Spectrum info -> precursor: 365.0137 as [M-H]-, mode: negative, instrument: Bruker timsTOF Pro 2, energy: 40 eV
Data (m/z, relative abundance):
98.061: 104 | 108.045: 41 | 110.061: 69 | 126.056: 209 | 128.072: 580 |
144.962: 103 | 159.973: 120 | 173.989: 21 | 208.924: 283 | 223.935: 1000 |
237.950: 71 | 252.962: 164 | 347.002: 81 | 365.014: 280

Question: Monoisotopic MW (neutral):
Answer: 366.0208
Question: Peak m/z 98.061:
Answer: C5H8NO-
Question: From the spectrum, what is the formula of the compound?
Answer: C13H16Cl2N2O4S
Question: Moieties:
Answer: amide, sulfonamide, benzene ring, aryl chloride
Question: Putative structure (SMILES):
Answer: NC(=O)C1(CNS(=O)(=O)c2ccc(Cl)c(Cl)c2)CCOCC1
